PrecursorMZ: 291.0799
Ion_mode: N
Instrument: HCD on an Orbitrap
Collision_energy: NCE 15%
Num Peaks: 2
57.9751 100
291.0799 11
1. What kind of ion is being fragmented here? [M-H]-
2. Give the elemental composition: C14H16N2O3S
3. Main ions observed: 57.9751 CNS-
4. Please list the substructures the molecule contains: ester; phenol; thiol; benzene ring
5. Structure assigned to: (S)-Monastrol
6. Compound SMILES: CCOC(=O)C1=C(C)NC(S)=NC1c1cccc(O)c1
